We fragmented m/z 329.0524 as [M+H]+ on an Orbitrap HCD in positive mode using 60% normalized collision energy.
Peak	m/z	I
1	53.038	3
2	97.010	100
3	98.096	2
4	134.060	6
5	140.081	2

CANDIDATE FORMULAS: C15H12N4OS2 (-0.4 ppm), C17H7F3N2O2 (-2.6 ppm), C11H12ClF3N2O4 (+4.1 ppm); 55 CHNOPSFCl formulas within 5 ppm
FORMULA: C15H12N4OS2
PRECURSOR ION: C15H13N4OS2+
SMILES: COc1ccc(-c2nnc3sc(Cc4cccs4)nn23)cc1
